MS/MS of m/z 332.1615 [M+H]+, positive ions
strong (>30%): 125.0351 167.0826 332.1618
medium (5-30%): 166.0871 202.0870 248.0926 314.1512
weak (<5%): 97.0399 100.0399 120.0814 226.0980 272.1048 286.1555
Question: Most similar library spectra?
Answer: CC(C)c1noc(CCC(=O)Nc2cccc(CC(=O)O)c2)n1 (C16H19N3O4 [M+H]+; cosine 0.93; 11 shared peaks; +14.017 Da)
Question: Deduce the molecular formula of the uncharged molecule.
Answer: C17H21N3O4
Question: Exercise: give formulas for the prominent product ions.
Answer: 314.1512 C17H20N3O3+, 202.0870 C12H12NO2+, 167.0826 C8H11N2O2+, 166.0871 C9H12NO2+, 125.0351 C5H5N2O2+
Question: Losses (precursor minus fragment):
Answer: H2O (water) to 314.1512
Question: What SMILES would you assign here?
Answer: CC(C)c1noc(CCC(=O)Nc2ccc(C(C)C(=O)O)cc2)n1
Question: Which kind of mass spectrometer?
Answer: Bruker timsTOF Pro 2
Question: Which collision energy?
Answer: 20 eV
Question: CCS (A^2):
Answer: 188.3
